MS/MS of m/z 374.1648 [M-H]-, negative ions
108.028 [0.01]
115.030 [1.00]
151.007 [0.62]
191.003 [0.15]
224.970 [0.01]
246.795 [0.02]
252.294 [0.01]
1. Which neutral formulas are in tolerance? C16H27FN3O4P (-0.7 ppm), C13H25F4N5OS (+1.3 ppm), C20H26ClN3O2 (+1.9 ppm), C25H26ClN (-8.8 ppm); 70 CHNOPSFCl formulas within 10 ppm
2. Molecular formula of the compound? C20H26ClN3O2
3. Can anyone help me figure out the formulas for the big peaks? 191.003 C9H4ClN2O-; 151.007 C7H4ClN2-; 115.030 C7H3N2-
4. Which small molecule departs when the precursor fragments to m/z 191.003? C11H21NO
5. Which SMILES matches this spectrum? O(C1CCCC1)C1CCN(CCC(=O)Nc2ccc(C#N)c(Cl)c2)CC1
6. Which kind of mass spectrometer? Bruker timsTOF Pro 2
7. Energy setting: 60 eV
8. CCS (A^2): 211.2
